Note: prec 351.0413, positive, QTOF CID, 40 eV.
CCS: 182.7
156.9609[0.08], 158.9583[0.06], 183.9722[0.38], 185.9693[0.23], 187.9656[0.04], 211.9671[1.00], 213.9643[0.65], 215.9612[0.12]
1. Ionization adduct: [M+H]+
2. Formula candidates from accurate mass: C15H12Cl2N4O2 (+0.8 ppm), C8H12Cl2N10S (-1.1 ppm), C9H13ClF2N2O8 (+3.4 ppm), C17H12ClFO5 (-4.9 ppm), C9H10F4N2O8 (-9.4 ppm); 144 CHNOPSFCl formulas within 10 ppm
3. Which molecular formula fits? C15H12Cl2N4O2
4. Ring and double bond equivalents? 11
5. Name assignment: 3,5-dichloro-N-[(3-cyclopropyl-1,2,4-oxadiazol-5-yl)methyl]-1H-indole-2-carboxamide
6. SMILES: O=C(NCc1nc(C2CC2)no1)c1[nH]c2ccc(Cl)cc2c1Cl
